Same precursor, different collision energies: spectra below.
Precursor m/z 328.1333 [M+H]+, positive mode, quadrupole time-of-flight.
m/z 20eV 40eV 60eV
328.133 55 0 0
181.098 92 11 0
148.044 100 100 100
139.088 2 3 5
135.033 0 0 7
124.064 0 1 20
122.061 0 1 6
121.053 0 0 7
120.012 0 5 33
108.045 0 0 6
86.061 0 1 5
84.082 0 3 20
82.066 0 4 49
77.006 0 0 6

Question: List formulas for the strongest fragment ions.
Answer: 181.098 C9H13N2O2+, 148.044 C5H10NO2S+, 124.064 C6H8N2O+, 120.012 C3H6NO2S+, 84.082 C5H10N+, 82.066 C5H8N+
Question: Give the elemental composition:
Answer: C14H21N3O4S
Question: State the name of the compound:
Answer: N-(6-methoxypyridin-3-yl)-N-methyl-2-(4-methyl-1,1-dioxo-1lambda6-thiomorpholin-3-yl)acetamide
Question: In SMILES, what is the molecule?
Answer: C1(CC(=O)N(C)c2ccc(OC)nc2)CS(=O)(=O)CCN1C
